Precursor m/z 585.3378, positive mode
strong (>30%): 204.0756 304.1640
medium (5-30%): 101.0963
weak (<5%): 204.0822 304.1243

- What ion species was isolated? [2M+Na]+
- State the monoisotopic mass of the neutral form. 281.1739
- Give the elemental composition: C14H23N3O3
- Fragment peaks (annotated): 304.1640 C14H23N3NaO3+; 204.0756 C10H10N3O2+; 101.0963 C6H13O+
- In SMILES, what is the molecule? CCC(CC)(OC)c1noc(C2CCN(C(C)=O)C2)n1
- Instrument: Bruker timsTOF Pro 2
- Collision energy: 40 eV
- Collision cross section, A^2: 224.4
